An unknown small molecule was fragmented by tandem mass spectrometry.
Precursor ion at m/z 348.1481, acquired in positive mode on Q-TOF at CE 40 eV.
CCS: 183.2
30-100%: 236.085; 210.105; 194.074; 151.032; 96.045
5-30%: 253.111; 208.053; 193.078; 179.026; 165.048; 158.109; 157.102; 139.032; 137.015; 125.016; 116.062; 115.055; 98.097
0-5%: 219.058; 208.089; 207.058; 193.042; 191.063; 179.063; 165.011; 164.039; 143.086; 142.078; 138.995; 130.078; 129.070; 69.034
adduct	[M+H]+
formula	C18H22ClN3O2
smiles	Cc1ocnc1CNC(=O)N1CCC(C)(c2ccc(Cl)cc2)CC1
